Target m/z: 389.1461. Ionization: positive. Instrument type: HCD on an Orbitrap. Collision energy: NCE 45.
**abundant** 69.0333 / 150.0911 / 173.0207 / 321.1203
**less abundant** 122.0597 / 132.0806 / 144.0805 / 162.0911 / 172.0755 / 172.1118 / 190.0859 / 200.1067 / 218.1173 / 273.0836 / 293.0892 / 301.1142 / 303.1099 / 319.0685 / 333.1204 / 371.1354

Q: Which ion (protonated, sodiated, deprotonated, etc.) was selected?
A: [M+H]+
Q: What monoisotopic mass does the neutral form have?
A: 388.1399
Q: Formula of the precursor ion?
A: C21H20F3N2O2+
Q: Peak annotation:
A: 321.1203 C20H15F2N2+; 173.0207 C8H4F3O+; 69.0333 C4H5O+
Q: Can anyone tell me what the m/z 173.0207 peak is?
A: C8H4F3O+
Q: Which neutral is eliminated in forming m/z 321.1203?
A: CH5FO2
Q: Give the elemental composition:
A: C21H19F3N2O2
Q: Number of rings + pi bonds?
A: 12
Q: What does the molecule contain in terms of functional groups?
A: amide; benzene ring; trifluoromethyl
Q: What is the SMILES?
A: O=C(Nc1ccc2c(c1)N(C(=O)C1CC1)CCC2)c1ccc(C(F)(F)F)cc1
